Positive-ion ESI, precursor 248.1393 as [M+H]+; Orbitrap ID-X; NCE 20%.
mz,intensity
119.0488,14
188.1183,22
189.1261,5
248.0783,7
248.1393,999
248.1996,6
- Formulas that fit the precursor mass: C13H17N3O2 (-0.2 ppm), C8H18ClN7 (+3.2 ppm), C10H18FN3O3 (-4.8 ppm)
- Elemental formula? C13H17N3O2
- Which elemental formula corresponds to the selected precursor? C13H18N3O2+
- Structure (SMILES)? c1(C)nn(C)c2nc(C)c(CCC(=O)O)c(C)c12
